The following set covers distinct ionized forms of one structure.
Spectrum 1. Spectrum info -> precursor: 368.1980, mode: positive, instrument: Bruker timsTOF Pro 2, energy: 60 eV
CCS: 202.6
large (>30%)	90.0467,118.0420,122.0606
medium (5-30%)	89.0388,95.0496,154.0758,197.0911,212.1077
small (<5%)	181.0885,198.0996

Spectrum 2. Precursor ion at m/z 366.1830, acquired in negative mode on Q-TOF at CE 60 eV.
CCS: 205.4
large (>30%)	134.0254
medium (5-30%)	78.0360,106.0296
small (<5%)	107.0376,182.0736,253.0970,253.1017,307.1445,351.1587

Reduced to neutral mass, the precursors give 367.1907 from 368.1980 as [M+H]+; 367.1903 from 366.1830 as [M-H]-.
1. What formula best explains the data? C21H25N3O3
2. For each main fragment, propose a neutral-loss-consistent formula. from the [M-H]- precursor, 134.0254 C7H4NO2-; 107.0376 C6H5NO-; 106.0296 C6H4NO-; 78.0360 C5H4N-
3. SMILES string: COc1ccc(NC(=O)c2ccc(CN3CCCC(C(N)=O)C3)cc2)cc1
